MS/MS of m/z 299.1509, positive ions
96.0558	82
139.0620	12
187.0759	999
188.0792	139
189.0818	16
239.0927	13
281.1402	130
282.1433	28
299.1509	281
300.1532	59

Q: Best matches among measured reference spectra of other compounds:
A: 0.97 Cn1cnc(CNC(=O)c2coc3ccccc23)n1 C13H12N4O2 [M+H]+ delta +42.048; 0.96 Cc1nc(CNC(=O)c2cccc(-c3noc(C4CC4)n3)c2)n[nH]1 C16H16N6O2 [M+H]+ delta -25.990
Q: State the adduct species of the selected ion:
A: [M+H]+
Q: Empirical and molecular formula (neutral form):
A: C16H18N4O2
Q: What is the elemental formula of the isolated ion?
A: C16H19N4O2+
Q: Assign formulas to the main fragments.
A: 281.1402 C16H17N4O+, 187.0759 C12H11O2+, 96.0558 C4H6N3+
Q: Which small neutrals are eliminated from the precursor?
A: H2O (water) to 281.1402
Q: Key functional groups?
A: amide, benzene ring, furan
Q: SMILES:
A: CC(C)c1ccc2occ(C(=O)NCc3ncn(C)n3)c2c1
Q: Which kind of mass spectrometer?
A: Bruker timsTOF Pro 2
Q: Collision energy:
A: 20 eV
Q: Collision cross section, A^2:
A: 176.9
